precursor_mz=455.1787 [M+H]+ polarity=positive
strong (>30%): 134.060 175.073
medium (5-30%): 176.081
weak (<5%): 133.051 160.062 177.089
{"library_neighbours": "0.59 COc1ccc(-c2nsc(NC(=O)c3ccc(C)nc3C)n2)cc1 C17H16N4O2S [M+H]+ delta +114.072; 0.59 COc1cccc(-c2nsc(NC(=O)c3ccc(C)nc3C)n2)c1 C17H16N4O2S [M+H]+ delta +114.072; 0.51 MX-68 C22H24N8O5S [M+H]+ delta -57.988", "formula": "C20H22N8O5", "precursor_ion": "C20H23N8O5+", "name": "methotrexate", "smiles": "CN(Cc1cnc2nc(N)nc(N)c2n1)c1ccc(C(=O)NC(CCC(=O)O)C(=O)O)cc1", "instrument": "Orbitrap ID-X", "collision_energy": "60% (normalized)"}
